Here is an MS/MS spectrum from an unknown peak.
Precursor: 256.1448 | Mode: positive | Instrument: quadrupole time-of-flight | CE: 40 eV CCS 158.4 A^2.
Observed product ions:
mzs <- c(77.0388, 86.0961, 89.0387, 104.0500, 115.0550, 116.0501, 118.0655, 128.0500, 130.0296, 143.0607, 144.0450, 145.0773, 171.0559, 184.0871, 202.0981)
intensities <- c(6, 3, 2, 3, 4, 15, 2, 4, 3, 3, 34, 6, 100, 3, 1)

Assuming [M+H]+, what neutral mass results? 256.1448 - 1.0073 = 255.1375 Da.
10 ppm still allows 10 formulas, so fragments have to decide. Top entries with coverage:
C7H19ClFN7 +0.3 ppm, 75%
C15H17N3O +1.4 ppm, 99%
C7H21N5O3S +4.0 ppm, 77%
C8H14FN9 +7.5 ppm, 25%
The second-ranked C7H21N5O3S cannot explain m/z 145.0773, whereas C15H17N3O assigns it as C9H9N2+.
Selected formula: C15H17N3O (error +1.4 ppm, RDBE 9).
Product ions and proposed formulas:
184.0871 C11H10N3+, loss of C4H8O
171.0559 C10H7N2O+, loss of C5H11N
145.0773 C9H9N2+, loss of C6H9NO
128.0500 C9H6N+, loss of C6H12N2O
77.0388 C6H5+, loss of C9H13N3O; phenyl
The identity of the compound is c1ccccc1-c1n[nH]cc1C(=O)N(C)CC1CC1, formula C15H17N3O.
Other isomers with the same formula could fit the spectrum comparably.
